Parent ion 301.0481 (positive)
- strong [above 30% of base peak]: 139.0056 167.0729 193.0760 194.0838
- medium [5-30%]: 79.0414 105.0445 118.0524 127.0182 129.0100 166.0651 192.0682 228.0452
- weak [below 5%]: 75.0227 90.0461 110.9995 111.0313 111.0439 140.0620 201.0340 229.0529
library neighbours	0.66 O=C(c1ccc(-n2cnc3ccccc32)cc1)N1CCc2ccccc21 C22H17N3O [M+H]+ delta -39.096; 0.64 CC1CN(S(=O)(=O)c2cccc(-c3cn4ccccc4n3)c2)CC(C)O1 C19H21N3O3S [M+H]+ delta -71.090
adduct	[M+H]+
formula	C14H9ClN4O2
fragments	79.0414 C5H5N+
groups	carboxylic acid; benzene ring; pyridine; aryl chloride
smiles	O=C(O)c1nnn(-c2ccc(Cl)cc2)c1-c1ccncc1
instrument	Orbitrap ID-X
collision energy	NCE 60
